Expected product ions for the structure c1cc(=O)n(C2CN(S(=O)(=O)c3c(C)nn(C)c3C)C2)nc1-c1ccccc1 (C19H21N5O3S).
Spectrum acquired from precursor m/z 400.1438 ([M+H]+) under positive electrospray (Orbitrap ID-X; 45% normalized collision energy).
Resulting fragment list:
BEGIN PEAKS
56.049; 15.5 [C3H6N+],
123.092; 26.2,
136.099; 14.5,
149.107; 7.5,
173.038; 100.0 [C6H9N2O2S+],
173.071; 8.6 [C10H9N2O+],
199.087; 10.6 [C12H11N2O+],
320.187; 15.1
END PEAKS
